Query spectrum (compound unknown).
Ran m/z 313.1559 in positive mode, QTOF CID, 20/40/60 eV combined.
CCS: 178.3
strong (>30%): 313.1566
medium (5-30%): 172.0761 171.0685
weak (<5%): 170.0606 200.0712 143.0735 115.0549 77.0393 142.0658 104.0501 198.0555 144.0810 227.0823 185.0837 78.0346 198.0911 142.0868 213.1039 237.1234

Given [M+H]+, one obtains M = 313.1559 - 1.0073 = 312.1486 Da.
Note: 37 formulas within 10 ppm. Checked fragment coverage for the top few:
C11H20N8OS +1.7 ppm, 85%
C18H20N2O3 +3.9 ppm, 100%
C11H17FN8O2 +8.9 ppm, 93%
Chosen: C18H20N2O3. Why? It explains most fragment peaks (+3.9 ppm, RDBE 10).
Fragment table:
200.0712 C12H10NO2+, loss of C6H11NO
172.0761 C11H10NO+, loss of C7H11NO2
171.0685 C11H9NO+, loss of C7H12NO2
170.0606 C11H8NO+, loss of C7H13NO2
143.0735 C10H9N+, loss of C8H12NO3
142.0658 C10H8N+, loss of C8H13NO3
77.0393 C6H5+, loss of C12H16N2O3; phenyl
Candidate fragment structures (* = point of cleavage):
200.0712 *C(=O)c1ccnc(Oc2ccccc2)c1
172.0761 *c1ccnc(Oc2ccccc2)c1
171.0685 *c1ccnc(Oc2ccccc2)c1
170.0606 *c1ccnc(Oc2ccccc2)c1
Candidate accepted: C1CN(C(=O)c2ccnc(Oc3ccccc3)c2)CC(C)(C)O1, C18H20N2O3.
